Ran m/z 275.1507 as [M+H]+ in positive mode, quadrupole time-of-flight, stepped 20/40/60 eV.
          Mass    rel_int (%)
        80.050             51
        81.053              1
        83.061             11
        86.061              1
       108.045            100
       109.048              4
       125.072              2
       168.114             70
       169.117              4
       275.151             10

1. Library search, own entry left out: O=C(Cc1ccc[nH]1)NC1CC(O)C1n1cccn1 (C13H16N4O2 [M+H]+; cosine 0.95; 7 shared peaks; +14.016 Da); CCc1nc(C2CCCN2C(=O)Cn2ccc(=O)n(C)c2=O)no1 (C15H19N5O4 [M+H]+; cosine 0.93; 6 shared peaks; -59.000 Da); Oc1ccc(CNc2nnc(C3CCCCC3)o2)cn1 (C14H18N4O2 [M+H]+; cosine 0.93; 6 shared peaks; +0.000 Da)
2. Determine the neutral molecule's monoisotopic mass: 274.1430
3. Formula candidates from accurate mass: C14H18N4O2 (+1.6 ppm), C9H21F3N4S (-1.7 ppm), C9H19ClN8 (+4.8 ppm), C8H20F2N4O4 (-6.7 ppm); 12 CHNOPSFCl formulas within 10 ppm
4. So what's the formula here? C14H18N4O2
5. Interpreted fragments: 168.114 C8H14N3O+; 108.045 C6H6NO+; 80.050 C5H6N+
6. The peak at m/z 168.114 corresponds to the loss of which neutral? C6H5NO
7. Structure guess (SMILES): Cc1cnn(C2C(O)CC2NC(=O)Cc2ccc[nH]2)c1
